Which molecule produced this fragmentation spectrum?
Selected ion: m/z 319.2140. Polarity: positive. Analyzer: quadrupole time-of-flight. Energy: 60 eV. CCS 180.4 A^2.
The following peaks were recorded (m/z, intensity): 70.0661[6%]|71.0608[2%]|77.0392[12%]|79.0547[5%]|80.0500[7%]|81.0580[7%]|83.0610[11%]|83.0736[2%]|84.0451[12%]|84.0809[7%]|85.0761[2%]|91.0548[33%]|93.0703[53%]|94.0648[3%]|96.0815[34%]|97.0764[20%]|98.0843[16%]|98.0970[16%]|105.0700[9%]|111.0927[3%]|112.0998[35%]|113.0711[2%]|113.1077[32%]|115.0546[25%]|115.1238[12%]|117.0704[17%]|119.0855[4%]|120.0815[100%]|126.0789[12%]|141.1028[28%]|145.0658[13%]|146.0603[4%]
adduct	[M+H]+
neutral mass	318.2056
precursor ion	C17H27N4O2+
fragments	120.0815 C8H10N+; 112.0998 C6H12N2+; 96.0815 C6H10N+; 93.0703 C7H9+; 91.0548 C7H7+
diagnostic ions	91.0548 = benzyl/tropylium
formula	C17H26N4O2
rdbe	7
groups	amide, secondary amine, urea, benzene ring, piperazine
smiles	Cc1cccc(C(CC(=O)N2CC(C)NC(C)C2)NC(N)=O)c1
